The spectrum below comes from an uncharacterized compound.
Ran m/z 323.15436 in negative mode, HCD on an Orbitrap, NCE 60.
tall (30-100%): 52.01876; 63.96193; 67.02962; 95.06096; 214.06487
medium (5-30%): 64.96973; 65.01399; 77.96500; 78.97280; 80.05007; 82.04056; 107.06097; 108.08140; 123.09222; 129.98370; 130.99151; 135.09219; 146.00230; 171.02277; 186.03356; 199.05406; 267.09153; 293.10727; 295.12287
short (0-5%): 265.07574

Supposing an [M-H]- ion, M works out to 323.15436 + 1.0073 = 324.1616 Da.
Within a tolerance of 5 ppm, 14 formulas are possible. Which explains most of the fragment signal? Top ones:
C15H24N4O2S -1.1 ppm, 100%
C13H18F2N8 -1.9 ppm, 72%
C15H21F5N2 -2.6 ppm, 71%
C12H25FN4O3S -4.6 ppm, 95%
Formula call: C15H24N4O2S | -1.1 ppm | RDBE 6
Main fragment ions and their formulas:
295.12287 C13H19N4O2S-, loss of ethylene (C2H4)
267.09153 C11H15N4O2S-, loss of C4H8
214.06487 C8H12N3O2S-, loss of C7H11N
130.99151 C3H3N2O2S-, loss of C12H20N2
108.08140 C7H10N-, loss of C8H13N3O2S
95.06096 C5H7N2-, loss of C10H16N2O2S
67.02962 C3H3N2-, loss of C12H20N2O2S
63.96193 O2S-, loss of C15H23N4
52.01876 C3H2N-, loss of C12H21N3O2S
Result: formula C15H24N4O2S, SMILES O=S(=O)(NC1CCNC12CCC2)c1ccnn1CC1CCC1
